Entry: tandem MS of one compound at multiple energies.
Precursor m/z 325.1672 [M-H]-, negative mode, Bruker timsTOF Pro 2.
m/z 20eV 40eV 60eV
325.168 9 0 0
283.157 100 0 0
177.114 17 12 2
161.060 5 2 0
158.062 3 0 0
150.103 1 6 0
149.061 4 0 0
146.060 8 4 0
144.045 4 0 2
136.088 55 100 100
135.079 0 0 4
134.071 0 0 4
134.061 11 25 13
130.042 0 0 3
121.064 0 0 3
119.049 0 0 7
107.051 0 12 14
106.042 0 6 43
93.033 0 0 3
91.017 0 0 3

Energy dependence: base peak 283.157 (C16H19N4O-) at low CE -> 136.088 (C7H10N3-) at high CE.
For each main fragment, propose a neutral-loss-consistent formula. 283.157 C16H19N4O-, 177.114 C9H13N4-, 136.088 C7H10N3-, 134.061 C8H8NO-, 107.051 C7H7O-, 106.042 C5H4N3-
What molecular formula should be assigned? C18H22N4O2
What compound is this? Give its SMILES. c1cccc2c1CN(CCNc1ccnc(C(C)C)n1)C(=O)CO2
Record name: 4-(2-{[2-(propan-2-yl)pyrimidin-4-yl]amino}ethyl)-2,3,4,5-tetrahydro-1,4-benzoxazepin-3-one
